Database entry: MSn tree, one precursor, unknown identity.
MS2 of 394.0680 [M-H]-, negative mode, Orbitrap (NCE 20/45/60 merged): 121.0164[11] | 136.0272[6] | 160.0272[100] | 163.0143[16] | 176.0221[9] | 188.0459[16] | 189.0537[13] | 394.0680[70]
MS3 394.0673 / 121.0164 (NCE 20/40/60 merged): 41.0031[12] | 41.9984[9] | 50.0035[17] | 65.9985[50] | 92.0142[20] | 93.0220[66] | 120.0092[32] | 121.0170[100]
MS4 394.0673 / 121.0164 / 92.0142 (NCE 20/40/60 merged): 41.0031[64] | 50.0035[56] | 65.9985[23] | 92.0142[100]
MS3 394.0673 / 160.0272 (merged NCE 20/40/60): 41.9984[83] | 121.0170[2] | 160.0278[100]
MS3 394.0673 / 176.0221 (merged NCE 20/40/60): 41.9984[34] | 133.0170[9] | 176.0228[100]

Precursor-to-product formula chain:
C17H14F2N3O4S-, minus C9H10F2NO2S gives C8H4N2O2-
{"formula": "C17H15F2N3O4S", "name": "N-[1-(2,5-difluorophenyl)ethyl]-N-methyl-2,4-dioxo-1,2,3,4-tetrahydroquinazoline-6-sulfonamide", "smiles": "CC(c1cc(F)ccc1F)N(C)S(=O)(=O)c1ccc2[nH]c(=O)[nH]c(=O)c2c1"}
